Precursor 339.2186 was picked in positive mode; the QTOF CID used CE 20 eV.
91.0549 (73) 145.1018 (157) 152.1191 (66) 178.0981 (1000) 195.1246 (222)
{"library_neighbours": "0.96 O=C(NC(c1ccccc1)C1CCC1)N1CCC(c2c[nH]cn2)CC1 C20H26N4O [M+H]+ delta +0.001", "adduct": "[M+H]+", "formula": "C20H26N4O", "fragments": "195.1246 C9H15N4O+; 178.0981 C9H12N3O+; 145.1018 C11H13+", "diagnostic_ions": "91.0549 = benzyl/tropylium", "groups": "urea; benzene ring; piperidine; pyrazole", "name": "N-[cyclobutyl(phenyl)methyl]-4-(1H-pyrazol-5-yl)piperidine-1-carboxamide", "smiles": "C1CC(C(NC(=O)N2CCC(c3ccn[nH]3)CC2)c2ccccc2)C1"}
